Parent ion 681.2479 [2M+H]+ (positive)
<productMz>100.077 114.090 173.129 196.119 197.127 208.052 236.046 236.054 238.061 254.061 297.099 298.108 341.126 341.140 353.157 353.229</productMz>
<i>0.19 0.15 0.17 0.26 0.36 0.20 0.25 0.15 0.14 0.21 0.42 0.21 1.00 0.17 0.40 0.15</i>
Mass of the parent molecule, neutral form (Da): 340.1190. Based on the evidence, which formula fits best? C16H21ClN2O4. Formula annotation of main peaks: 341.126 C16H22ClN2O4+, 297.099 C14H18ClN2O3+, 236.046 C12H11ClNO2+, 208.052 C11H11ClNO+, 197.127 C10H17N2O2+. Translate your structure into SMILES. O=C(COc1ccccc1Cl)N1CC(O)C(N2CCOCC2)C1. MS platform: Bruker timsTOF Pro 2. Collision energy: 60 eV. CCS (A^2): 244.9.
